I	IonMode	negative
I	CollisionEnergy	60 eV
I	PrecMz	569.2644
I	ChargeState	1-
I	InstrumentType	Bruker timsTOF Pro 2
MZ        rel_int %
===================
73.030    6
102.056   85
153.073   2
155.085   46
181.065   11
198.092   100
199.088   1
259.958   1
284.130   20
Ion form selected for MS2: [2M-H]-. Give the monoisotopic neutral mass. 285.1365. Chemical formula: C17H19NO3. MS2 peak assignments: 198.092 C13H12NO-, 155.085 C12H11-, 102.056 C4H8NO2-. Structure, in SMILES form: CC(CNC(=O)CCc1ccc2ccccc2c1)C(=O)O. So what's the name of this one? 2-methyl-3-[3-(naphthalen-2-yl)propanamido]propanoic acid.
